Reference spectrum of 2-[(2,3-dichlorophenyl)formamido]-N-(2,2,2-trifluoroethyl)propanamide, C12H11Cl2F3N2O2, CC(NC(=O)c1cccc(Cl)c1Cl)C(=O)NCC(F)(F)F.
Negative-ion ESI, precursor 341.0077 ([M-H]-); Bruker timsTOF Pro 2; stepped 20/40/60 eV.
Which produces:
341.0082 [0.60](C12H10Cl2F3N2O2-) 321.0024 [0.71](C12H9Cl2F2N2O2-) 300.9959 [0.13](C12H8Cl2FN2O2-) 195.0388 [1.00](C6H6F3N2O2-) 175.0324 [0.89](C6H5F2N2O2-) 167.0435 [0.09](C5H6F3N2O-) 155.0252 [0.05] 144.9632 [0.06] 129.0462 [0.02] 68.9971 [0.04]
